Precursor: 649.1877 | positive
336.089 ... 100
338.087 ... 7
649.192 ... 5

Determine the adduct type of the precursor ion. [2M+Na]+
What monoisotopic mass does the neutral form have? 313.0984
Neutral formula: C14H19NO5S
Annotate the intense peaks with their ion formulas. 336.089 C14H19NNaO5S+
Instrument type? Bruker timsTOF Pro 2
Which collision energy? 20 eV
CCS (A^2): 244.6
